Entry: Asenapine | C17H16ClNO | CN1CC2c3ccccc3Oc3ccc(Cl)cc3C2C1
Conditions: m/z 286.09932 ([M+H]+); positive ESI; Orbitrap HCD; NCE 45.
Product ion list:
|mass|Intensity %|annotation|
|:---|:---|:---|
|42.03385|2|C2H4N+|
|44.04945|100|C2H6N+|
|141.01009|3|C7H6ClO+|
|144.08064|3|C10H10N+|
|165.06983|7|C13H9+|
|166.07761|20|C13H10+|
|192.09309|4|C15H12+|
|194.07244|9|C11H13ClN+|
|201.04631|15|C13H10Cl+|
|215.02568|16|C13H8ClO+|
|219.08034|6|C16H11O+|
|220.08802|9||
|229.04117|26|C14H10ClO+|
|236.10686|2|C16H14NO+|
|255.05674|3|C16H12ClO+|
|286.09907|13|C17H17ClNO+|
